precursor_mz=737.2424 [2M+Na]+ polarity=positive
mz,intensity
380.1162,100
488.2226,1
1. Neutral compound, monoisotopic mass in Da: 357.1259
2. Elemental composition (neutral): C17H19N5O2S
3. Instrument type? Bruker timsTOF Pro 2
4. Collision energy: stepped 20/40/60 eV
5. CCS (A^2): 261.2
